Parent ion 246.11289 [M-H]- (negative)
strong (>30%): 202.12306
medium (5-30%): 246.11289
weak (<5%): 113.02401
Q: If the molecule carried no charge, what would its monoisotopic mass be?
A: 247.1208
Q: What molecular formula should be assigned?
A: C14H17NO3
Q: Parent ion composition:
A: C14H16NO3-
Q: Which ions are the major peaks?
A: 202.12306 C13H16NO-
Q: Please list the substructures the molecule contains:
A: carboxylic acid; lactam; benzene ring
Q: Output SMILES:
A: Cc1ccc(N2CC(C(=O)O)CCC2=O)cc1C
Q: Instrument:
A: Orbitrap ID-X
Q: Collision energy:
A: NCE 20
